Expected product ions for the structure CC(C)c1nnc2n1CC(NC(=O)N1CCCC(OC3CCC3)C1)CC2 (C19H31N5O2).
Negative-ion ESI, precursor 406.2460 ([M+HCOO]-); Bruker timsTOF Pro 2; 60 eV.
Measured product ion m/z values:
strong (>30%): 148.0879 [C8H10N3-] 162.1034 [C9H12N3-]
medium (5-30%): 82.0659 [C5H8N-] 123.0813 [C8H11O-] 124.0889 [C6H10N3-]
weak (<5%): 124.0833
Ion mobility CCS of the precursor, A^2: 205.2
